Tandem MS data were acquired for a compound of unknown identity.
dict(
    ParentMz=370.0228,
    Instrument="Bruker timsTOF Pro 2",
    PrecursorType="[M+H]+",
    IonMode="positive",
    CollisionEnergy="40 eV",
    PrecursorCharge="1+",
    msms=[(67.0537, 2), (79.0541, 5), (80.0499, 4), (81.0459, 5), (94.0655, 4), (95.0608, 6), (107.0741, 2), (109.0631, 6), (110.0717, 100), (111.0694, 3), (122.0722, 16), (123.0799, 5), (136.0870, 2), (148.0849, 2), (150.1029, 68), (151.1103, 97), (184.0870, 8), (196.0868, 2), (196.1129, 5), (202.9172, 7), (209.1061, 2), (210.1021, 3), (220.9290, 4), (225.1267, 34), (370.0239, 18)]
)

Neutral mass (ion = [M+H]+): 370.0228 - 1.0073 = 369.0155 Da.
Elemental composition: C14H16BrN3O2S, +2.3 ppm, RDBE 8.
Product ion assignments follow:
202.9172 C6H4BrOS+, loss of C8H13N3O
150.1029 C8H12N3+, loss of C6H5BrO2S
122.0722 C6H8N3+, loss of C8H9BrO2S
110.0717 C5H8N3+, loss of C9H9BrO2S
95.0608 C5H7N2+, loss of C9H10BrNO2S
81.0459 C4H5N2+, loss of C10H12BrNO2S
79.0541 C6H7+, loss of C8H10BrN3O2S
Fragments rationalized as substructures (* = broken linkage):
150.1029 *Nc1cc(C2CCCC2)[nH]n1
79.0541 *c1ccccc1*
Which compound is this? 2-bromo-N-(5-cyclopentyl-1H-pyrazol-3-yl)benzene-1-sulfonamide, C14H16BrN3O2S, SMILES O=S(=O)(Nc1cc(C2CCCC2)[nH]n1)c1ccccc1Br.
